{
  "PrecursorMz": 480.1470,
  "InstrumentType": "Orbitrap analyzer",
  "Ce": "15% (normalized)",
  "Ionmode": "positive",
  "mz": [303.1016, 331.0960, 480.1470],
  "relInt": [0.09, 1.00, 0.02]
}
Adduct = [M+H]+
Candidate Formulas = C26H25NO6S (-1.1 ppm), C17H27FN5O6PS (-1.3 ppm), C24H25ClF3N3S (-2.6 ppm), C25H15F2N9 (-4.4 ppm), C20H29ClF2N3O2PS (+4.7 ppm); 165 CHNOPSFCl formulas within 5 ppm
Formula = C26H25NO6S
Precursor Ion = C26H26NO6S+
Fragments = 331.0960 C21H15O4+; 303.1016 C20H15O3+
Groups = carboxylic acid, amide, thioether, benzene ring, furan
Smiles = CSCCC(NC(=O)Cc1c(C)c2cc3c(-c4ccc(C)cc4)coc3cc2oc1=O)C(=O)O
Name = EiM07-29218
